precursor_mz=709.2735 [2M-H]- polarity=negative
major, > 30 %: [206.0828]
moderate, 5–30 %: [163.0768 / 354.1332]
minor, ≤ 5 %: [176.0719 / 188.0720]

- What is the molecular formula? C20H21NO5
- Exercise: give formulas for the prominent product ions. 354.1332 C20H20NO5-, 206.0828 C11H12NO3-, 176.0719 C10H10NO2-, 163.0768 C10H11O2-
- Structure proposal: COc1ccc2c(c1)OCC(C(=O)NCC(C(=O)O)c1ccccc1)C2
- Which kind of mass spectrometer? Bruker timsTOF Pro 2
- Energy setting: 40 eV
- CCS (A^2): 265.5
